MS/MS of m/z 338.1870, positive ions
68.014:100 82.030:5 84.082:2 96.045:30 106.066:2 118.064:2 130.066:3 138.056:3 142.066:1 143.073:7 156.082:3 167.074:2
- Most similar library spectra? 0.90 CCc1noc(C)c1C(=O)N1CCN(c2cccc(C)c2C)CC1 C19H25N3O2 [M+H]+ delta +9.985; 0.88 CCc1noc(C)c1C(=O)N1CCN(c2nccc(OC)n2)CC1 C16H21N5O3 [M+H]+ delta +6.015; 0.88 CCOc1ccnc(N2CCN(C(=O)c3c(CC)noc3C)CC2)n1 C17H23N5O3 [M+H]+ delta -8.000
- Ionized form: [M+H]+
- Formula: C20H23N3O2
- Assign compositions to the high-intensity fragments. 143.073 C10H9N+; 96.045 C5H6NO+; 68.014 C3H2NO+
- List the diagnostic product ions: 84.082 = tetrahydropyridinium (piperidine type)
- Suggested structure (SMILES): CCc1noc(C)c1C(=O)N1CCC(c2cc3ccccc3[nH]2)CC1
- MS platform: Bruker timsTOF Pro 2
- Which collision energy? 60 eV
- Collision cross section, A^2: 179.2
